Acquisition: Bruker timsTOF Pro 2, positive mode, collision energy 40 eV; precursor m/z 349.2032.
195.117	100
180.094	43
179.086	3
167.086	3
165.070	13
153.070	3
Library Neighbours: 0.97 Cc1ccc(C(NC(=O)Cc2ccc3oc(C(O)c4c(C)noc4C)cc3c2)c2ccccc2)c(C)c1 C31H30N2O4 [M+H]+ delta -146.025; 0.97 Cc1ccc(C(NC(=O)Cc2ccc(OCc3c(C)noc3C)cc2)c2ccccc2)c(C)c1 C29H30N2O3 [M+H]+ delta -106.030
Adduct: [M+H]+
Candidate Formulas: C21H24N4O (+2.6 ppm), C11H25FN10S (-2.6 ppm), C17H32O5S (-3.2 ppm), C11H22F2N10O (+3.8 ppm); 32 CHNOPSFCl formulas within 10 ppm
Formula: C21H24N4O
Precursor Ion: C21H25N4O+
Fragments: 195.117 C15H15+, 180.094 C14H12+
Rdbe: 12
Smiles: n1cnn(CCCC(=O)NC(c2ccccc2)c2ccc(C)c(C)c2)c1
